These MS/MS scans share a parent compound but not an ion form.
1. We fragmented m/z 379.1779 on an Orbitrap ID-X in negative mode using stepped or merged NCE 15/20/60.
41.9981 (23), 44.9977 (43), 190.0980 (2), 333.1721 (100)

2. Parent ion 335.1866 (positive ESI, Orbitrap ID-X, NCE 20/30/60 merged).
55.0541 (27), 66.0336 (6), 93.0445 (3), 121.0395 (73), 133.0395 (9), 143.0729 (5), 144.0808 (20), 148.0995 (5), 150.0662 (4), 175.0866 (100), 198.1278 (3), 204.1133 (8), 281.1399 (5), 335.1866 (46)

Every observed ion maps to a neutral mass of 334.1797 from 379.1779 as [M+HCOO]-, 334.1793 from 335.1866 as [M+H]+.
{"formula": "C20H22N4O", "fragments": "from the [M+H]+ precursor, 175.0866 C10H11N2O+, 144.0808 C10H10N+, 133.0395 C7H5N2O+, 121.0395 C6H5N2O+, 55.0541 C4H7+", "smiles": "O=C(NCCc1c[nH]c2ccccc12)c1ccc(NCC2CC2)nc1"}
